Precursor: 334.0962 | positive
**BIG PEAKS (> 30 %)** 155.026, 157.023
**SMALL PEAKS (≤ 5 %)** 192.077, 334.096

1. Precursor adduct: [M+H]+
2. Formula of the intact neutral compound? C16H16ClN3O3
3. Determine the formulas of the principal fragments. 155.026 C8H8ClO+
4. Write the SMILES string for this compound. COc1ccc(CNC(=O)c2cc(=O)[nH]c(C3CC3)n2)cc1Cl
5. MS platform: Bruker timsTOF Pro 2
6. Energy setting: 20 eV
7. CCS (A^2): 188.2
